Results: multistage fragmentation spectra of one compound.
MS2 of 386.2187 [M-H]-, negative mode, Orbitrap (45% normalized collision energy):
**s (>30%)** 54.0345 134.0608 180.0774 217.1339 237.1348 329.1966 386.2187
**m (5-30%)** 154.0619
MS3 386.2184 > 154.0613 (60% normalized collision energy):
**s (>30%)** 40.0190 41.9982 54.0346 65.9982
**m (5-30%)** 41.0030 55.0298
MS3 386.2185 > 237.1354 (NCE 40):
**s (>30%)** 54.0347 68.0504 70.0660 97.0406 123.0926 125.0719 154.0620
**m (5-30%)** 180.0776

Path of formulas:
C20H28N5O3- -(C14H20N2O)-> C6H8N3O2-
C20H28N5O3- -(C9H11NO)-> C11H17N4O2-
Question: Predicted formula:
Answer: C20H29N5O3
Question: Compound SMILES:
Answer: COc1ccccc1N1CCN(CCCNc2cc(=O)n(C)c(=O)n2C)CC1
Question: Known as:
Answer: urapidil
